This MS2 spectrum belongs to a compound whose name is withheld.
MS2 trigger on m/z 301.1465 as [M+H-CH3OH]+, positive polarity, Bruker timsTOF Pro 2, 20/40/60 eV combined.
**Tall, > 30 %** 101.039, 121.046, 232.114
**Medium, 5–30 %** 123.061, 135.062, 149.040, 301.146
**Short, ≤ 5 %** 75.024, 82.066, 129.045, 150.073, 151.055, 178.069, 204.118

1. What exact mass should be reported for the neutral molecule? 332.1649
2. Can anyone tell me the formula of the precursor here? C16H18FN4O+
3. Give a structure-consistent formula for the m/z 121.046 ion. C8H6F+
4. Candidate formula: C17H21FN4O2
5. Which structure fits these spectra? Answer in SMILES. COC(C)(C(=O)N1CCC(n2cncn2)CC1)c1ccccc1F
